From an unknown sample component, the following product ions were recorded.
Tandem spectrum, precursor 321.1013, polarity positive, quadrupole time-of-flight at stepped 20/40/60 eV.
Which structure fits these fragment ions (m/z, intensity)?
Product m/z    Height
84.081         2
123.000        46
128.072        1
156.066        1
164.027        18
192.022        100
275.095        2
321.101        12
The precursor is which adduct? [M+H]+
Neutral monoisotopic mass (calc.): 320.0928
Deduce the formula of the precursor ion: C16H18ClN2O3+
Annotate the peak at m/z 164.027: C9H7ClN+
If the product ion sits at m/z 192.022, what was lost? C6H11NO2
Formula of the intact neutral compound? C16H17ClN2O3
What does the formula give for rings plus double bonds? 9
Please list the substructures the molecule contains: carboxylic acid; amide; benzene ring; indole; pyrrolidine; aryl chloride
Which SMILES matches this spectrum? Cn1c(C(=O)N2CCC(C)(C(=O)O)C2)c(Cl)c2ccccc21
